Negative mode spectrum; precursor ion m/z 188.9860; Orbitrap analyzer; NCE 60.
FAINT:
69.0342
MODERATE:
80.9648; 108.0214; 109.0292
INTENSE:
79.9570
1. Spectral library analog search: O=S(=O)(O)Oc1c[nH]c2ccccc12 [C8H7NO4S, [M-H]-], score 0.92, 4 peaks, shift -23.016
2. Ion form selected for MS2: [M-H]-
3. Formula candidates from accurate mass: C8H3N2O2P (+0.3 ppm), C4H8F2O2S2 (-0.5 ppm), C9H3ClN2O (-0.6 ppm), C6H6O5S (-1.7 ppm)
4. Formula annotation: C6H6O5S
5. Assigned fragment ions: 109.0292 C6H5O2-, 108.0214 C6H4O2-, 80.9648 HO3S-, 79.9570 O3S-
6. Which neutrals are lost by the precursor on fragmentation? O3S (sulfur trioxide) to 109.0292
7. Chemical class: Benzenesulfonic acids and derivatives
8. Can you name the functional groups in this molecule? phenol; sulfonic acid; benzene ring
9. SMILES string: O=S(=O)(O)c1cc(O)ccc1O
10. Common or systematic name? 2,5-Dihydroxybenzenesulfonic Acid
